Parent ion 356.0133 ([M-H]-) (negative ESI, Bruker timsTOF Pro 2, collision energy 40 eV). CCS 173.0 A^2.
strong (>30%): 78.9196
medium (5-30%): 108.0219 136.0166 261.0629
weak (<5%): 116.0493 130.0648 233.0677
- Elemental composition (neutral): C14H16BrNO5
- Structure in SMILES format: COc1cc(Br)c(CNC(=O)C2CC2C(=O)O)cc1OC
